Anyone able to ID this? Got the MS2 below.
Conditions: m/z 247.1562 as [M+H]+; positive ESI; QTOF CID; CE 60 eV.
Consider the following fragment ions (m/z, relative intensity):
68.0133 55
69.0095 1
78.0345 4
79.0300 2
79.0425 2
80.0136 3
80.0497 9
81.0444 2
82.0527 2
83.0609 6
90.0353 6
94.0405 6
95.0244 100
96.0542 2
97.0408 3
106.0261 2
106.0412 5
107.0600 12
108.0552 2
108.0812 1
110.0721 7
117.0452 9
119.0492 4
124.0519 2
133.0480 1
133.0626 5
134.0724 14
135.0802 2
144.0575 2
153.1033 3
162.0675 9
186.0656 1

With [M+H]+ as the ion type, we get M = 247.1562 - 1.0073 = 246.1489.
Within 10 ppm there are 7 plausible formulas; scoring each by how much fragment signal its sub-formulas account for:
C10H19FN4O2 -1.1 ppm, 35%
C11H23N2O2P -3.2 ppm, 43%
C13H18N4O +3.5 ppm, 96%
C12H23ClN2O -3.9 ppm, 16%
C8H18F4N4 +8.8 ppm, 4%
Assigned: C13H18N4O; ppm error +3.5; rings + double bonds 7.
So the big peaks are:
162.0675 C8H8N3O+, loss of C5H11N
134.0724 C7H8N3+, loss of C6H11NO
117.0452 C7H5N2+, loss of C6H14N2O
106.0412 C5H4N3+, loss of C8H15NO
94.0405 C4H4N3+, loss of C9H15NO
80.0497 C5H6N+, loss of C8H13N3O
68.0133 C3H2NO+, loss of C10H17N3
Portions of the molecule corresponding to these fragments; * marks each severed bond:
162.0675 *C(=O)c1cnc(C2CC2)nc1N
134.0724 *c1cnc(C2CC2)nc1N
117.0452 *c1cnc(C2CC2)nc1*
94.0405 *c1ncc(*)c(N)n1
Hence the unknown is CCC1CN(C(=O)c2cnc(C3CC3)nc2N)C1, corresponding to C13H18N4O.
